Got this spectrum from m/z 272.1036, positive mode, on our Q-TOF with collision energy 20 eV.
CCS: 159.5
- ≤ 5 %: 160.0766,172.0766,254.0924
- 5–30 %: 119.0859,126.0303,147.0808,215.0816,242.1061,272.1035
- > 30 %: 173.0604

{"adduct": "[M+H]+", "candidate_formulas": "C14H13N3O3 (+2.3 ppm), C14H13F4N (-7.7 ppm), C9H19FNO5P (-8.0 ppm), C7H18FN5OS2 (+9.7 ppm); 25 CHNOPSFCl formulas within 10 ppm", "formula": "C14H13N3O3", "smiles": "c12cc(C)ccc1oc(C(=O)Nc1nonc1C)c2C"}
